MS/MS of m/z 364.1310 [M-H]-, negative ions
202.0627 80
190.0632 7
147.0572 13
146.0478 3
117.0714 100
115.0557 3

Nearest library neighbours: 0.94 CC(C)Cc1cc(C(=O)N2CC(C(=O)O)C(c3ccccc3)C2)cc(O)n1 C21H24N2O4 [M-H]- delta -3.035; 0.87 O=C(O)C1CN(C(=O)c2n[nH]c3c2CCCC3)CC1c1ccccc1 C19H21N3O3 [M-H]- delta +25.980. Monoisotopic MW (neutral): 365.1376. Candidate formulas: C20H19N3O4 (+2.0 ppm), C23H18F3N (-2.3 ppm), C12H23N5O6S (+3.8 ppm), C14H20N7O3P (+4.8 ppm); 88 CHNOPSFCl formulas within 10 ppm. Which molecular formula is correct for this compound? C20H19N3O4. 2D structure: c12cc(C(=O)N3CC(C(=O)O)C(c4ccccc4)C3)ccc1[nH]c(=O)n2C. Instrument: Bruker timsTOF Pro 2. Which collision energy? 40 eV. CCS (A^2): 190.8.
